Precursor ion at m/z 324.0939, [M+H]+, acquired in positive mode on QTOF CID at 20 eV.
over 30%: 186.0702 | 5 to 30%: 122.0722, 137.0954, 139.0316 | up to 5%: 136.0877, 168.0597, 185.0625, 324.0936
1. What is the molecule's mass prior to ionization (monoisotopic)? 323.0859
2. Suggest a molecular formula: C15H18ClN3OS
3. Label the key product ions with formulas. 186.0702 C7H12N3OS+; 185.0625 C7H11N3OS+; 139.0316 C8H8Cl+
4. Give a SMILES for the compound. Cc1nnc(CS(=O)C(C)c2ccc(Cl)cc2)n1C1CC1
